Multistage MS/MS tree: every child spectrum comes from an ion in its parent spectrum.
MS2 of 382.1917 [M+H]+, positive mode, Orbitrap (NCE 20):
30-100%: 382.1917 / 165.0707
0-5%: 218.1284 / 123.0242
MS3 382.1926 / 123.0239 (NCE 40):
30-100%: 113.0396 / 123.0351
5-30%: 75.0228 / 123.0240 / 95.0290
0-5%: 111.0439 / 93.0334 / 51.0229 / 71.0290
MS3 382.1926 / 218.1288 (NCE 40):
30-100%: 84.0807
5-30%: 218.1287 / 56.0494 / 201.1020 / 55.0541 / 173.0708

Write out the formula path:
C22H25FN3O2+, minus C15H21N3O gives C7H4FO+
C22H25FN3O2+, minus C10H9FO gives C12H16N3O+
Molecular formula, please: C22H24FN3O2. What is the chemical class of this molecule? Organooxygen compounds / Carbonyl compounds. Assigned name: Benperidol. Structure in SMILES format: O=C(CCCN1CCC(n2c(=O)[nH]c3ccccc32)CC1)c1ccc(F)cc1.
